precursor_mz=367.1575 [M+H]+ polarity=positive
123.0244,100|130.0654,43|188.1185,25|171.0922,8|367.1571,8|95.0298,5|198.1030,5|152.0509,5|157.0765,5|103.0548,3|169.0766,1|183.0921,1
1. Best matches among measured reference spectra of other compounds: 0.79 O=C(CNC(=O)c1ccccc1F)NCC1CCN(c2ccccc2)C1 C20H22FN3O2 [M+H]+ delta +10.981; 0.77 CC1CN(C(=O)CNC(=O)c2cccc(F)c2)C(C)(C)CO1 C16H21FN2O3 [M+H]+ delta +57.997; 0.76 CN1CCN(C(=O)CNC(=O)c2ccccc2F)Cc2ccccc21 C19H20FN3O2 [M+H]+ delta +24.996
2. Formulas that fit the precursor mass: C13H25F3O8 (+0.2 ppm), C20H19FN4O2 (+2.8 ppm), C12H23FN6O4S (+4.6 ppm), C22H22O5 (+9.6 ppm); 86 CHNOPSFCl formulas within 10 ppm
3. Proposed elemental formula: C20H19FN4O2
4. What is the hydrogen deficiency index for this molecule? 13
5. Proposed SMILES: Cc1nccn1-c1ccccc1CNC(=O)CNC(=O)c1ccccc1F
6. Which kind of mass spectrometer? Bruker timsTOF Pro 2
7. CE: 40 eV
8. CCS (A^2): 180.1
